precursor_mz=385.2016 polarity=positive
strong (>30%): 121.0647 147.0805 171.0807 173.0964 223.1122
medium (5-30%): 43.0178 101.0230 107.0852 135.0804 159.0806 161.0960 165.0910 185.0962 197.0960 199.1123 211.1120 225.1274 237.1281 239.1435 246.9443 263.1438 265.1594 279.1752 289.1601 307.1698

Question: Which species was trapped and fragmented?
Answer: [M+H-H2O]+
Question: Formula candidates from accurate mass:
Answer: C16H27F5N4O2 (-1.3 ppm), C23H30O6 (+1.6 ppm), C13H28F2N6O6 (+2.6 ppm); 50 CHNOPSFCl formulas within 5 ppm
Question: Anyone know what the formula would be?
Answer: C23H30O6
Question: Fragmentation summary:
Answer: 239.1435 C17H19O+, 223.1122 C16H15O+, 173.0964 C12H13O+, 171.0807 C12H11O+, 147.0805 C10H11O+, 135.0804 C9H11O+, 121.0647 C8H9O+, 43.0178 C2H3O+
Question: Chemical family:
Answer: Lipids and lipid-like molecules > Steroids and steroid derivatives > Pregnane steroids
Question: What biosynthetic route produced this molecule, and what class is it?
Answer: Terpenoids / Steroids
Question: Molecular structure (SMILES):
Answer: CC(=O)OCC(=O)C1(O)CCC2C3CCC4=CC(=O)C=CC4(C)C3C(O)CC21C
Question: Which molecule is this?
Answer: prednisolone acetate
Question: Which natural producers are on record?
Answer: Rehmannia glutinosa
Question: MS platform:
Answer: Orbitrap ID-X
Question: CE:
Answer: NCE 30%
